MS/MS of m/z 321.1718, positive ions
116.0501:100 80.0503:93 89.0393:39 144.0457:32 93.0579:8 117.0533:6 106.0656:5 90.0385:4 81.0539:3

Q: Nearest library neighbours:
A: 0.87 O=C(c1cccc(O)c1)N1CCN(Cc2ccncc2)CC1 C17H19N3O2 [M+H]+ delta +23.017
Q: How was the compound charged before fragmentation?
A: [M+H]+
Q: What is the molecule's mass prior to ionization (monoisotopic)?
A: 320.1637
Q: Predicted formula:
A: C19H20N4O
Q: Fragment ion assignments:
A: 116.0501 C8H6N+; 89.0393 C7H5+; 80.0503 C5H6N+
Q: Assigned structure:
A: Cc1cc(C#N)ccc1C(=O)N1CCN(Cc2ccncc2)CC1
Q: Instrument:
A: Bruker timsTOF Pro 2
Q: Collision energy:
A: 60 eV
Q: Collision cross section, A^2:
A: 195.4
